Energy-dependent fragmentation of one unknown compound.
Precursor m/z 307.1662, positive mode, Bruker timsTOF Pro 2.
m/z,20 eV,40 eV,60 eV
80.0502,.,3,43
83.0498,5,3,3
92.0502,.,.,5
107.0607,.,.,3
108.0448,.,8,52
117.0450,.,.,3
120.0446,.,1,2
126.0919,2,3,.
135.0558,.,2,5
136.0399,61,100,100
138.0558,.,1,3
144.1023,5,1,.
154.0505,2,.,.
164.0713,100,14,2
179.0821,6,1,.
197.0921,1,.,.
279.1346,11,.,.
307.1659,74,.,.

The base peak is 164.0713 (C9H10NO2+) when the collision energy is low and 136.0399 (C7H6NO2+) when it is high.
{"adduct": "[M+H]+", "fragments": "279.1346 C14H19N2O4+, 164.0713 C9H10NO2+, 136.0399 C7H6NO2+, 108.0448 C6H6NO+, 80.0502 C5H6N+", "formula": "C16H22N2O4", "smiles": "CCOc1nc(C)ccc1C(=O)N1CCOCC12CCOC2"}
